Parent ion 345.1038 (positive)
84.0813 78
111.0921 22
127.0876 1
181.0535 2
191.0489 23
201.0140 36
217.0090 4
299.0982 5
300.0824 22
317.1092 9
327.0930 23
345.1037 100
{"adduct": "[M+H]+", "neutral_mass": "344.0961", "formula": "C15H21ClN2O3S", "fragments": "327.0930 C15H20ClN2O2S+, 317.1092 C14H22ClN2O2S+, 300.0824 C14H19ClNO2S+, 299.0982 C14H20ClN2OS+, 217.0090 C9H10ClO2S+, 201.0140 C9H10ClOS+, 111.0921 C6H11N2+, 84.0813 C5H10N+", "groups": "lactam; sulfonamide; benzene ring; aryl chloride", "smiles": "CC(C)c1ccc(Cl)c(S(=O)(=O)NC2CCCCNC2=O)c1", "instrument": "Bruker timsTOF Pro 2", "collision_energy": "20 eV", "ccs": "179.3"}
